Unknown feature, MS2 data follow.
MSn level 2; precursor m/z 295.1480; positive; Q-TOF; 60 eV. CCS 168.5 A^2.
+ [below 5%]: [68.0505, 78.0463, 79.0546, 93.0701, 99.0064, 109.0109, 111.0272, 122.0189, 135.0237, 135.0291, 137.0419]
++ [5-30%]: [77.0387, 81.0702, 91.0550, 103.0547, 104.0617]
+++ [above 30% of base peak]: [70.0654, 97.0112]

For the [M+H]+ case the neutral comes to 295.1480 - 1.0073 = 294.1407 Da.
25 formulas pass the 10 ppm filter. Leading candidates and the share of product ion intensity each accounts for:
C8H22N8S2 -0.5 ppm, 81%
C15H22N2O2S +1.8 ppm, 97%
C12H23FN2O3S -2.1 ppm, 85%
C12H20F2N2O4 +5.5 ppm, 87%
C8H19FN8OS +7.0 ppm, 92%
The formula C15H22N2O2S best accounts for the observed fragments, at +1.8 ppm and RDBE 6.
Assigned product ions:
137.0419 C8H9S+, loss of C7H14N2O2
97.0112 C5H5S+, loss of C10H18N2O2
81.0702 C6H9+, loss of C9H14N2O2S
79.0546 C6H7+, loss of C9H16N2O2S
77.0387 C6H5+, loss of C9H18N2O2S
70.0654 C4H8N+, loss of C11H15NO2S; pyrrolinium (proline/pyrrolidine immonium)
68.0505 C4H6N+, loss of C11H17NO2S
Bond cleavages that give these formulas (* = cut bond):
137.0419 *CCCC(*)c1cccs1
97.0112 *C(*)c1cccs1
81.0702 *C1CCC(*)CC1
79.0546 *C1CCC(*)CC1
We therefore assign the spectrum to c1csc(C2CCCN2C(=O)NC2CCC(O)CC2)c1, a compound of formula C15H22N2O2S.
Heads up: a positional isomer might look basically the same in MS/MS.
